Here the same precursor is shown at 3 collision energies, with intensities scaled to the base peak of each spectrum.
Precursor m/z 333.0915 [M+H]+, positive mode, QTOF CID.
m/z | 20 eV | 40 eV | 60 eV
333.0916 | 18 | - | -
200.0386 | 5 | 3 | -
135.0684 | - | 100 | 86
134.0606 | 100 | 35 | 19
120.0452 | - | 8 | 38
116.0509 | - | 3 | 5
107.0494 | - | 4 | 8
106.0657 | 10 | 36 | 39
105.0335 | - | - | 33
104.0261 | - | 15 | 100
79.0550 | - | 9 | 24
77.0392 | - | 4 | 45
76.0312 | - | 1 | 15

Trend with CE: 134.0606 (C8H8NO+) dominant early, 104.0261 (C7H4O+) dominant late.
Question: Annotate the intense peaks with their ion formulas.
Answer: 135.0684 C8H9NO+; 134.0606 C8H8NO+; 120.0452 C7H6NO+; 106.0657 C7H8N+; 105.0335 C7H5O+; 104.0261 C7H4O+; 79.0550 C6H7+; 77.0392 C6H5+
Question: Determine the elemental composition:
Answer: C16H16N2O4S
Question: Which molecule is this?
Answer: 4-(3,4-dihydro-2H-1,4-benzoxazine-4-sulfonyl)-N-methylbenzamide
Question: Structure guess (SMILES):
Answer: CNC(=O)c1ccc(S(=O)(=O)N2CCOc3ccccc32)cc1
